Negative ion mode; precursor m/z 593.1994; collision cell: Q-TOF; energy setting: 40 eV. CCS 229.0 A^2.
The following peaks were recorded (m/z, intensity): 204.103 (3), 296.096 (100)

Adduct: [2M-H]-
Neutral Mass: 297.1035
Precursor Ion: C28H37N2O8S2-
Fragments: 296.096 C14H18NO4S-
Formula: C14H19NO4S
Rdbe: 6
Groups: amide; sulfone; phenol; benzene ring
Smiles: Cc1ccc(C(=O)N2CCS(=O)(=O)C(C)(C)C2)cc1O
